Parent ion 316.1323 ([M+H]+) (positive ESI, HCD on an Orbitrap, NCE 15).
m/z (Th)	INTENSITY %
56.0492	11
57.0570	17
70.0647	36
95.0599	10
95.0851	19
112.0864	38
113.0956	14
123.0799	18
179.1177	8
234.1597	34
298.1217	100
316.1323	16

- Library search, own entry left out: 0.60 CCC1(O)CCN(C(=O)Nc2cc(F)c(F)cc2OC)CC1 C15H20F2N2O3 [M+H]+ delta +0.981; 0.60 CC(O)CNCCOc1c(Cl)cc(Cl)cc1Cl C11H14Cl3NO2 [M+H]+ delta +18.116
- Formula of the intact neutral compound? C13H21N3O4S
- Assign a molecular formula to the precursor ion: C13H22N3O4S+
- Identify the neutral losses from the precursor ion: H2O (water) to 298.1217
- What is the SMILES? OC1(c2nc(CS(=O)(=O)NC3CC3)no2)CCC(C)CC1
